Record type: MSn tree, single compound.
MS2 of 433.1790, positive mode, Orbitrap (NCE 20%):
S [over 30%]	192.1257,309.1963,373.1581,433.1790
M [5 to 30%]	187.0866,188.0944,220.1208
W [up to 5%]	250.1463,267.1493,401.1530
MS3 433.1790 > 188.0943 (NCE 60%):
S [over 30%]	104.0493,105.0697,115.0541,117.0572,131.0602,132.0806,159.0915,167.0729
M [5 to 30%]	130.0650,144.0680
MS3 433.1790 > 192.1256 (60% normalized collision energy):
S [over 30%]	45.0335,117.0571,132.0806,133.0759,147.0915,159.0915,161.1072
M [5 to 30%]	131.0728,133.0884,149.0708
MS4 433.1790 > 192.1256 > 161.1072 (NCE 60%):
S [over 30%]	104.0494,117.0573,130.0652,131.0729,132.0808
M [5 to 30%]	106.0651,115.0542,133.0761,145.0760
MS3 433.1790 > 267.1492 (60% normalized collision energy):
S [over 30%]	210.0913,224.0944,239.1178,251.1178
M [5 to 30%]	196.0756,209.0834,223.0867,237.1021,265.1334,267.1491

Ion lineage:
C22H29N2O5S+ -(C11H17O4S)-> C11H12N2O+
C22H29N2O5S+ -(C11H13O4S)-> C11H16N2O+ -(CH3O)-> C10H13N2+
How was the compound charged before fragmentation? [M+H]+. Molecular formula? C22H28N2O5S. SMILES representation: CCCOc1ccc(S(=O)(=O)Nc2ccc3c(c2)N(C(=O)COC)CCC3)cc1C.
